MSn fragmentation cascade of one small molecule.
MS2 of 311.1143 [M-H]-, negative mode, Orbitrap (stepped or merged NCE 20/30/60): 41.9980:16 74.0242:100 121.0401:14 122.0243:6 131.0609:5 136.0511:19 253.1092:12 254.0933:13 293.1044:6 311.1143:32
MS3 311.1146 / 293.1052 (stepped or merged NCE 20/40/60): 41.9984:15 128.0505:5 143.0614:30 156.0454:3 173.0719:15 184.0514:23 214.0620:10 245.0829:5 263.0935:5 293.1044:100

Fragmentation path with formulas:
C16H15N4O3-, minus H2O gives C16H13N4O2-
FORMULA	C16H16N4O3
SMILES	CC(=NNC(=O)c1cccnc1)c1ccccc1OCC(N)=O
